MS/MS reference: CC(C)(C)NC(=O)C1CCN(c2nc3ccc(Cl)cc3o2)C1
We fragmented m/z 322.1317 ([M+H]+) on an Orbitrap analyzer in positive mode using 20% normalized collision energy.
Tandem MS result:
249.0425 5 C12H10ClN2O2+
266.0690 25 C12H13ClN3O2+
322.1314 100 C16H21ClN3O2+
